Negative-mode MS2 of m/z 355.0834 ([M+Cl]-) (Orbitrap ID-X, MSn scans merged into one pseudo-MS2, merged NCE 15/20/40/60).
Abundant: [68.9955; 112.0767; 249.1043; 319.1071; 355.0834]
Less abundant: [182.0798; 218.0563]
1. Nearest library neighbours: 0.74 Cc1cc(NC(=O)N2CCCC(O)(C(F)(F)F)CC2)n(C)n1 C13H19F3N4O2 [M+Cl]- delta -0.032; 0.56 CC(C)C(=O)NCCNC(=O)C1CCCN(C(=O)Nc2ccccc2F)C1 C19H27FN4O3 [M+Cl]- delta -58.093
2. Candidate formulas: C13H21ClN2O5 (+0.3 ppm), C14H16F4N2O2 (-2.5 ppm), C9H22FN2O7P (-2.7 ppm), C11H20N4O5S (-4.5 ppm); 30 CHNOPSFCl formulas within 5 ppm
3. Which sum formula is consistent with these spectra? C14H16F4N2O2
4. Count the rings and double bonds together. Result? 6
5. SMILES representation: O=C(Nc1cccc(F)c1)N1CCC(C(O)C(F)(F)F)CC1
